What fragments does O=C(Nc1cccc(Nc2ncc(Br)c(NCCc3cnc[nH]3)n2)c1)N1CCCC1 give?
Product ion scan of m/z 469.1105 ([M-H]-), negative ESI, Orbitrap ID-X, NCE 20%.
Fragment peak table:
# big peaks (30-100%)
398.035 [C16H13BrN7O-]
# mid-size peaks (5-30%)
318.109 [C16H12N7O-]
# small peaks (0-5%)
78.918 [Br-]
